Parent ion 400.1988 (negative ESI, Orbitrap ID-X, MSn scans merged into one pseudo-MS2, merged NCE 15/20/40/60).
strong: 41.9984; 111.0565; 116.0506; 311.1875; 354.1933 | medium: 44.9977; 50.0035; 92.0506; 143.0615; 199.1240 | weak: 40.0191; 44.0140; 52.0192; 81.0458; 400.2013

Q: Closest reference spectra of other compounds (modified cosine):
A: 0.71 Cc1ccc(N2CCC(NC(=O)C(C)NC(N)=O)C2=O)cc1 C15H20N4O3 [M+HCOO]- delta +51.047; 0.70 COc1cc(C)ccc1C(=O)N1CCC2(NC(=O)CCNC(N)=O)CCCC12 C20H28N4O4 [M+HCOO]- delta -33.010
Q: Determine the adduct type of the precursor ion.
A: [M+HCOO]-
Q: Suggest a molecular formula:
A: C19H25N5O2
Q: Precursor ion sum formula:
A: C20H26N5O4-
Q: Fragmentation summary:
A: 354.1933 C19H24N5O2-; 311.1875 C18H23N4O-; 199.1240 C13H15N2-; 111.0565 C5H7N2O-; 41.9984 CNO-
Q: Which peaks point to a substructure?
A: 41.9984 = cyanate
Q: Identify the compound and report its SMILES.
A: C1CC(NC(=O)c2cn(-c3ccccc3)nc2C(C)(C)C)CN1C(N)=O
